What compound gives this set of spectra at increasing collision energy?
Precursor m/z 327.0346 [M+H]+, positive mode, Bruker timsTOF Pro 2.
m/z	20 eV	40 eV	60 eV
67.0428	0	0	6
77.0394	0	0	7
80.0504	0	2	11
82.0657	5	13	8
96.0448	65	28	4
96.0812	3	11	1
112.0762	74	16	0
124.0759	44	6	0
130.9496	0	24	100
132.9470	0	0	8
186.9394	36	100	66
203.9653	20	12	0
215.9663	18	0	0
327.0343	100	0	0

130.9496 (C4H4Br+) becomes the base peak at high energy, while 327.0343 (C13H16BrN2O3+) holds that role at low energy.
Major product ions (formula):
215.9663 C7H7BrNO2+; 203.9653 C6H7BrNO2+; 186.9394 C6H4BrO2+; 130.9496 C4H4Br+; 124.0759 C7H10NO+; 112.0762 C6H10NO+; 96.0812 C6H10N+; 96.0448 C5H6NO+
Which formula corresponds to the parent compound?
C13H15BrN2O3
Can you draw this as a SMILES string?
CCc1noc(C)c1CNC(=O)c1cc(C)c(Br)o1
Identify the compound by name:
5-bromo-N-[(3-ethyl-5-methyl-1,2-oxazol-4-yl)methyl]-4-methylfuran-2-carboxamide
